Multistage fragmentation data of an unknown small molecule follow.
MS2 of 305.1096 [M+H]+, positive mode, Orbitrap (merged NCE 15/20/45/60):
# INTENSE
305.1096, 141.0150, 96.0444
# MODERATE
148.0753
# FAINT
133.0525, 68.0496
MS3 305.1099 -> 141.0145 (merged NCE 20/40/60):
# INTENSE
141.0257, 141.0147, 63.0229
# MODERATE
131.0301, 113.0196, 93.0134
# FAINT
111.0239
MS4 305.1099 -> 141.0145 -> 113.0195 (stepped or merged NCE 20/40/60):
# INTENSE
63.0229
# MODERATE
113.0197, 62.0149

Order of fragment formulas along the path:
C16H15F2N2O2+ -(C9H12N2O)-> C7H3F2O+ -(CO)-> C6H3F2+
Predicted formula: C16H14F2N2O2. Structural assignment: O=C(c1c(F)cccc1F)N1CC(COc2cccnc2)C1.
